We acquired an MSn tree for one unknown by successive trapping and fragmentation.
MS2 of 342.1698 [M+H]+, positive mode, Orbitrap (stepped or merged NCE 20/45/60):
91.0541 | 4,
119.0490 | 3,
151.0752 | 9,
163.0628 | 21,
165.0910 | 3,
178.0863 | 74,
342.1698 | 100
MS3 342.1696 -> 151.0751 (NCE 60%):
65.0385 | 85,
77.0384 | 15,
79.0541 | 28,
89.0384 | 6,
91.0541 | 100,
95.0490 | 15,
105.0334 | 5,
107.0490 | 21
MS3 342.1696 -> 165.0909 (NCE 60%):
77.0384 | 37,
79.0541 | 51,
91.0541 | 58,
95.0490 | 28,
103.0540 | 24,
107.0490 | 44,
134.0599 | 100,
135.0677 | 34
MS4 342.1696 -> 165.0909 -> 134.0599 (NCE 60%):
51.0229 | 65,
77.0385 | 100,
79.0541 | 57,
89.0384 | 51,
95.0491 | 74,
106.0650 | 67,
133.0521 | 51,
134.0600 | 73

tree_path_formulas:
C20H24NO4+ -(C11H13NO2)-> C9H11O2+
C20H24NO4+ -(C10H11NO2)-> C10H13O2+
Composition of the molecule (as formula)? C20H23NO4. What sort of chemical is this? Alkaloids and derivatives > Protoberberine alkaloids and derivatives. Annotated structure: COc1cc2c(cc1O)CCN1Cc3c(ccc(OC)c3OC)CC21. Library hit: (+)-Corypalmine.
